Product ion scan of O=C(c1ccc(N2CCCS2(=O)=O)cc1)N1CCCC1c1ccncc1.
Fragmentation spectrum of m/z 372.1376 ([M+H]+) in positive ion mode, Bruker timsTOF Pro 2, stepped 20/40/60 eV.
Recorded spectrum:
**High (30-100%)** 372.1383 [C19H22N3O3S+] 224.0381 [C10H10NO3S+] 132.0452 [C8H6NO+]
**Mid (5-30%)** 280.1450 [C17H18N3O+] 104.0500 [C7H6N+] 160.0762 [C10H10NO+]
**Low (0-5%)** 226.0357 147.0923 [C9H11N2+] 80.0497 [C5H6N+] 78.0341 [C5H4N+] 117.0578 [C8H7N+] 77.0387 [C6H5+]
